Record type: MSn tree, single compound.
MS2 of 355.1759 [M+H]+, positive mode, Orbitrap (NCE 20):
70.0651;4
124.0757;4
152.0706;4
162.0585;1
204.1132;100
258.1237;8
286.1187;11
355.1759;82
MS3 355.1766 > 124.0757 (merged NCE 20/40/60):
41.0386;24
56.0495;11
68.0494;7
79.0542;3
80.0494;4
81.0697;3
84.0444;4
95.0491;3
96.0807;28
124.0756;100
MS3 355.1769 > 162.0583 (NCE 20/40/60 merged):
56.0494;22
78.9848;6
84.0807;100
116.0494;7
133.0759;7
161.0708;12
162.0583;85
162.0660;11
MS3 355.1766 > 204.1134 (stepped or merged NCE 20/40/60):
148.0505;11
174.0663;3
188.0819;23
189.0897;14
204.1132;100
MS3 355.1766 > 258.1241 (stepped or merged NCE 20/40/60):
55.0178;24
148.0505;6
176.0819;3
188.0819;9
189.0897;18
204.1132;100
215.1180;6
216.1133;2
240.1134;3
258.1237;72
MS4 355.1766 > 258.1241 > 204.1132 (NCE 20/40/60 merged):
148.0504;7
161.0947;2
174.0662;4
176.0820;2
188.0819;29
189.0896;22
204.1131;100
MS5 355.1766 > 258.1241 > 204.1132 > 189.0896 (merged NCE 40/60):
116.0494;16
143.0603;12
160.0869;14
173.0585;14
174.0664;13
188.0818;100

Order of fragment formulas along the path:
C19H23N4O3+ -(C12H13N3O2)-> C7H10NO+
C19H23N4O3+ -(C8H9NO2)-> C11H14N3O+
C19H23N4O3+ -(C5H7NO)-> C14H16N3O2+ -(C3H2O)-> C11H14N3O+ -(CH3)-> C10H11N3O+
formula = C19H22N4O3
smiles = CC1CCCc2cc(-c3noc(C4CC(=O)N(C5CC5)C4)n3)c(=O)[nH]c21
